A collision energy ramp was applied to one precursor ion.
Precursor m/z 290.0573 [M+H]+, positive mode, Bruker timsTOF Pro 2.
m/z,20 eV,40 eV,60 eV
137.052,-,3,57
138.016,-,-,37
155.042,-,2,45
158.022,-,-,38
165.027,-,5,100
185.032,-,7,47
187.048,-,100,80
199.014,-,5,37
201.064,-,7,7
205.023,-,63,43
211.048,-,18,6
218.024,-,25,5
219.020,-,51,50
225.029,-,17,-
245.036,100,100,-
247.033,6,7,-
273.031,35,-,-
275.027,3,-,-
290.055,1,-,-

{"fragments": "273.031 C11H8F3N2OS+; 245.036 C10H8F3N2S+; 225.029 C10H7F2N2S+; 219.020 C8H6F3N2S+; 218.024 C9H7F3NS+; 205.023 C10H6FN2S+; 199.014 C8H5F2N2S+; 187.048 C8H6F3N2+", "formula": "C11H10F3N3OS", "smiles": "Cc1cc(C(F)(F)F)c(C#N)c(SC(C)C(N)=O)n1"}
